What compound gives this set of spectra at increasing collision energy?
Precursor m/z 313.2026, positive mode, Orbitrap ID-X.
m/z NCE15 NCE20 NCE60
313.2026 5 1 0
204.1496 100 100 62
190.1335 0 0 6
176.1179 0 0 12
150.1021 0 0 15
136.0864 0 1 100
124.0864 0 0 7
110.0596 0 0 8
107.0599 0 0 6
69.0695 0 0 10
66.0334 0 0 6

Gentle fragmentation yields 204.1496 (C12H18N3+) as the main ion, while stronger fragmentation makes 136.0864 (C7H10N3+) the main ion.
PRECURSOR_TYPE: [M+H]+. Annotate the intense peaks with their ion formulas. 204.1496 C12H18N3+; 176.1179 C10H14N3+; 150.1021 C8H12N3+; 136.0864 C7H10N3+. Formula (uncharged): C18H24N4O. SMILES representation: Cc1cc(OCC2CCN(c3ncnc(C)c3C)CC2)ccn1.
